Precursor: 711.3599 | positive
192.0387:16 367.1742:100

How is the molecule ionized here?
[2M+Na]+
Which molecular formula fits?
C18H24N4O3
Equivalents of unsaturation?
9
Output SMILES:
O=C(NCCN1C(=O)CNC1=O)N1CCC(Cc2ccccc2)CC1
MS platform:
Bruker timsTOF Pro 2
Energy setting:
60 eV
Collision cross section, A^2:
262.8
